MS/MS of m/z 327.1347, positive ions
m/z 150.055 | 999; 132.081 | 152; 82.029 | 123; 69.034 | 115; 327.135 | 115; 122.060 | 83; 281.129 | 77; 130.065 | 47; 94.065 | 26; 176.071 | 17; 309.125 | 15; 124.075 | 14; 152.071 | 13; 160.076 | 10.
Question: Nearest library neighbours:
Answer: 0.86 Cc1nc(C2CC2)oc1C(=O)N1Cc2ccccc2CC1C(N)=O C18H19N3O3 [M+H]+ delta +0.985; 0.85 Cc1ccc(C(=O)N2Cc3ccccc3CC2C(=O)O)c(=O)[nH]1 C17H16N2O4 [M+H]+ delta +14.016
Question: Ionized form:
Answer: [M+H]+
Question: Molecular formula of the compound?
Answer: C18H18N2O4
Question: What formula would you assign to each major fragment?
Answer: 150.055 C8H8NO2+; 132.081 C9H10N+; 82.029 C4H4NO+
Question: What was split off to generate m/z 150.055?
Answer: C10H11NO2
Question: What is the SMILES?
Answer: Cc1noc(C2CC2)c1C(=O)N1Cc2ccccc2C(C(=O)O)C1
Question: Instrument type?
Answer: Bruker timsTOF Pro 2
Question: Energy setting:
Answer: 20/40/60 eV combined
Question: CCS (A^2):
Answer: 173.9
